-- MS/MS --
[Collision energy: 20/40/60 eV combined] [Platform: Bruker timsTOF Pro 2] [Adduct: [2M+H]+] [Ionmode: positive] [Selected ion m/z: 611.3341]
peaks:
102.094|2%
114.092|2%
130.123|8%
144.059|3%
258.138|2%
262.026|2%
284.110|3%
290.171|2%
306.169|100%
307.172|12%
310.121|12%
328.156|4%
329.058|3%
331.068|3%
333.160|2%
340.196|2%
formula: C17H23NO4
smiles: CCOCC1CCN(C(=O)Cc2ccc(C(=O)OC)cc2)C1
